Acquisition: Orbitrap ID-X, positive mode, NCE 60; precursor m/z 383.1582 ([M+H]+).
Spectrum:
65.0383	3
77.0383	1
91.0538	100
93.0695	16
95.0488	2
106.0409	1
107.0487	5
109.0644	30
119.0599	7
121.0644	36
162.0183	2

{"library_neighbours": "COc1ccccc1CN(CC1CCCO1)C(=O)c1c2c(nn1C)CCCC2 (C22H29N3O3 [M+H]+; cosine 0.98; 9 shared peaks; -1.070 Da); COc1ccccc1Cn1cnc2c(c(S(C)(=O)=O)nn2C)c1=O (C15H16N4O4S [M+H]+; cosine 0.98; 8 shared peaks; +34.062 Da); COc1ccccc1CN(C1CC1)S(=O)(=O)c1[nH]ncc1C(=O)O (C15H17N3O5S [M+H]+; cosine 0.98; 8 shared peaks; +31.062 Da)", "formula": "C21H22N2O5", "diagnostic_ions": "91.0538 = benzyl/tropylium", "groups": "amide; methoxy; benzene ring", "smiles": "C1COC(CN(Cc2ccccc2OC)C(=O)c2cccc3[nH]c(=O)oc23)C1"}
